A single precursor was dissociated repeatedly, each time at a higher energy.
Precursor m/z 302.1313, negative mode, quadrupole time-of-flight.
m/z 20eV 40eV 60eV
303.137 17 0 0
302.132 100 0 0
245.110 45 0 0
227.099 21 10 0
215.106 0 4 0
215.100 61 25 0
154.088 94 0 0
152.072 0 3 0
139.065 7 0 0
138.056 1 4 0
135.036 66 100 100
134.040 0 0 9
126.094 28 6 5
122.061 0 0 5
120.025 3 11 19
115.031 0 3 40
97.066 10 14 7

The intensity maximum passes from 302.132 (C16H17FN3O2-) at low energy to 135.036 (C7H4FN2-) at high energy.
How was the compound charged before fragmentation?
[M-H]-
What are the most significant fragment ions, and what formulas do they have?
245.110 C14H14FN2O-, 227.099 C14H12FN2-, 215.100 C13H12FN2-, 154.088 C8H12NO2-, 135.036 C7H4FN2-, 126.094 C7H12NO-, 120.025 C7H3FN-, 97.066 C6H9O-
Based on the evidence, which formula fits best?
C16H18FN3O2
SMILES:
CNC(=O)C12CCOCC1CN(c1cccc(F)c1C#N)C2
